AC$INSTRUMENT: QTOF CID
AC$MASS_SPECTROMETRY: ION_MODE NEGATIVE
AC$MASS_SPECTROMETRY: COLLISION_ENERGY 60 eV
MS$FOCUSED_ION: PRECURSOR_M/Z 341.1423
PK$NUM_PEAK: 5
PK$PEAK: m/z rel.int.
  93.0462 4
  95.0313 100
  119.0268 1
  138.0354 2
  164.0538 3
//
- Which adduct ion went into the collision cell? [M-H]-
- What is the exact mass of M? 342.1492
- Formulas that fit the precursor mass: C12H27ClN4O3S (+1.0 ppm), C18H19FN4O2 (+1.1 ppm), C13H17F3N8 (-9.5 ppm); 53 CHNOPSFCl formulas within 10 ppm
- Formula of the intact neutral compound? C18H19FN4O2
- Precursor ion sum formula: C18H18FN4O2-
- Assign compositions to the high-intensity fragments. 95.0313 C6H4F-; 93.0462 C5H5N2-
- Which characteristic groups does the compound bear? amide, urea, benzene ring, pyridine, aryl fluoride
- Structure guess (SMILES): O=C(Nc1ccncc1)N1CCCN(C(=O)c2ccc(F)cc2)CC1
- What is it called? 4-(4-fluorobenzoyl)-N-(pyridin-4-yl)-1,4-diazepane-1-carboxamide
